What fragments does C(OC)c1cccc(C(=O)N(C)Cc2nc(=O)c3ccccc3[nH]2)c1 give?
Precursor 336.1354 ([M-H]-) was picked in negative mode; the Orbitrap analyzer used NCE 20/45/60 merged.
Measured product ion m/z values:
41.9981(6) [CNO-] 145.0402(23) [C8H5N2O-] 158.0480(4) [C9H6N2O-] 159.0558(24) [C9H7N2O-] 172.0510(25) [C9H6N3O-] 186.0666(8) [C10H8N3O-] 289.0851(3) 336.1354(100) [C19H18N3O3-]
